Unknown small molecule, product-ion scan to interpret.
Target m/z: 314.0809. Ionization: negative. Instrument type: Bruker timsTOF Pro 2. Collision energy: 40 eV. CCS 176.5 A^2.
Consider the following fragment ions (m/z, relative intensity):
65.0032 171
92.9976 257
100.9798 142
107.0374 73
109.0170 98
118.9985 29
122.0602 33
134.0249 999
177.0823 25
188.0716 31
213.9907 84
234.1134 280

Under [M-H]-, neutral M equals 314.0809 + 1.0073 = 315.0882 Da.
formula_candidates=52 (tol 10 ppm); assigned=C14H18ClNO5; error=+2.6 ppm; rdbe=6
Peak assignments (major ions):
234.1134 C13H16NO3-, loss of CHClO2
213.9907 C8H5ClNO4-, loss of C6H12O
134.0249 C7H4NO2-, loss of C7H13ClO3
122.0602 C7H8NO-, loss of C7H9ClO4
109.0170 C5H3NO2-, loss of C9H14ClO3
107.0374 C6H5NO-, loss of C8H12ClO4
100.9798 C4H2ClO-, loss of C10H15NO4
92.9976 C5HO2-, loss of C9H16ClNO3
65.0032 C4HO-, loss of C10H16ClNO4
Confirmed: CCOC1CC(NC(=O)c2ccc(Cl)o2)(C(=O)O)C1(C)C (C14H18ClNO5).
